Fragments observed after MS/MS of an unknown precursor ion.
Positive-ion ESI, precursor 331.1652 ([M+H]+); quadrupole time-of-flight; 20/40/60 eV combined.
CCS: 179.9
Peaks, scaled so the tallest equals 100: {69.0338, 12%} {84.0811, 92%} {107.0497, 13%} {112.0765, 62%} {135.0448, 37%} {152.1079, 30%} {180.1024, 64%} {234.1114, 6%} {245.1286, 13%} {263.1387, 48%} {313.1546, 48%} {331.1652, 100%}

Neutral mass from [M+H]+: 331.1652 - 1.0073 = 330.1579 Da.
Against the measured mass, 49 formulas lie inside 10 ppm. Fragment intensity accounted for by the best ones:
C18H22N2O4 -0.1 ppm, 100%
C13H23ClN6O2 +2.5 ppm, 100%
C14H18N8O2 +8.0 ppm, 100%
Spectrum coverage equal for C18H22N2O4 and C14H18N8O2. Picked C18H22N2O4, -0.1 ppm, RDBE 9.
Main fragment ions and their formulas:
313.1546 C18H21N2O3+, loss of water (H2O)
263.1387 C14H19N2O3+, loss of C4H4O
180.1024 C10H14NO2+, loss of C8H9NO2
112.0765 C6H10NO+, loss of C12H13NO3
84.0811 C5H10N+, loss of C13H13NO4; tetrahydropyridinium (piperidine type)
Substructures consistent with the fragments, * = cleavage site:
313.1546 *C(=O)c1ccc(CNC(=O)C2CCCN(C(=O)C3CC3)C2)cc1
263.1387 *N1CCCC(C(=O)NCc2ccc(C(=O)O)cc2)C1
180.1024 *C(=O)C1CCCN(C(=O)C2CC2)C1
84.0811 *C1CCCN(*)C1
Output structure O=C(O)c1ccc(CNC(=O)C2CCCN(C(=O)C3CC3)C2)cc1, formula C18H22N2O4.
Isomeric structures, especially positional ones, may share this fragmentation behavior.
